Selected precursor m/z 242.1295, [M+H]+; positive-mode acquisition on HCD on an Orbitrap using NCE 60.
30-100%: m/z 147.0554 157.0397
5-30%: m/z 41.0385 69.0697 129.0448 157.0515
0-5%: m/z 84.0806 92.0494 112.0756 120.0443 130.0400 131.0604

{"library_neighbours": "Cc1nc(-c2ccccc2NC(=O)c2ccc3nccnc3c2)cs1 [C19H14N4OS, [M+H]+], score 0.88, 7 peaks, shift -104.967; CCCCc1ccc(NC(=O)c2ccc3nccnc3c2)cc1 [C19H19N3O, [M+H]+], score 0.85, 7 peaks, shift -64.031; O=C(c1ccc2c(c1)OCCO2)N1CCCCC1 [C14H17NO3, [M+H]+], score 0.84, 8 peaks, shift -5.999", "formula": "C14H15N3O", "neutral_losses": "C5H11N (piperidine) to 157.0397", "smiles": "n1ccnc2ccc(C(=O)N3CCCCC3)cc12", "name": "Ampalex"}
